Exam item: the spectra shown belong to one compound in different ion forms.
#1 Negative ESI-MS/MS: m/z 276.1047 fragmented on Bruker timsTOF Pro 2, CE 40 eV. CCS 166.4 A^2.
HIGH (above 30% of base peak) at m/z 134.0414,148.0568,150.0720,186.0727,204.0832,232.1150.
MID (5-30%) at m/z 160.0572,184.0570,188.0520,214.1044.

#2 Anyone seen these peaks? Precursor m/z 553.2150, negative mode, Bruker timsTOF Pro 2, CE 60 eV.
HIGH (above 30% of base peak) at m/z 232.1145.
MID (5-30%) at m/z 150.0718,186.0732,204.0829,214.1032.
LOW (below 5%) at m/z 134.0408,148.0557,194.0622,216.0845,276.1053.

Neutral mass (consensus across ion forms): 277.1120 from 276.1047 as [M-H]-, 277.1111 from 553.2150 as [2M-H]-
FORMULA	C15H16FNO3
FRAGMENTS	from the [M-H]- precursor, 232.1150 C14H15FNO-; 204.0832 C12H11FNO-; 186.0727 C12H9FN-; 150.0720 C9H9FN-; 134.0414 C8H5FN-
SMILES	C1CCC1C(=O)N1CC(C(=O)O)Cc2cc(F)ccc21
